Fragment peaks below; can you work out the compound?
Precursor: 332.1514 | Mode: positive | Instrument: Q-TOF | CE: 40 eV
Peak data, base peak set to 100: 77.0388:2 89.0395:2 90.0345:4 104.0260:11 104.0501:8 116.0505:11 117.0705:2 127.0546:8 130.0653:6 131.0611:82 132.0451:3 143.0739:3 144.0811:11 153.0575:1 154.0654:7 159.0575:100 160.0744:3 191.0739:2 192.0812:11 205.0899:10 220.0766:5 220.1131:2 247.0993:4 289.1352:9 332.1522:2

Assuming [M+H]+, subtracting the adduct gives 332.1514 - 1.0073 = 331.1441 Da for the neutral.
How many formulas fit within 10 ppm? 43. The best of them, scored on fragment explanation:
C16H18FN5O2 -1.0 ppm, 97%
C19H17N5O +2.5 ppm, 100%
C17H22N3O2P -2.5 ppm, 97%
C16H21N5OS -7.7 ppm, 97%
Coverage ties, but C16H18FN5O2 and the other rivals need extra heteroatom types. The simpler C19H17N5O is right (+2.5 ppm; RDBE 14).
Key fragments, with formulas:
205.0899 C15H11N+, loss of C4H7N4O
192.0812 C14H10N+, loss of C5H8N4O
144.0811 C10H10N+, loss of C9H8N4O
116.0505 C8H6N+, loss of C11H12N4O
104.0501 C7H6N+, loss of C12H12N4O
Which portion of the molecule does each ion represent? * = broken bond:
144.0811 *N1CC2(CC2)c2ccccc21
Our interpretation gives 1'-[4-(5-methyl-1H-1,2,3,4-tetrazol-1-yl)benzoyl]-1',2'-dihydrospiro[cyclopropane-1,3'-indole] (C19H17N5O): Cc1nnnn1-c1ccc(C(=O)N2CC3(CC3)c3ccccc32)cc1
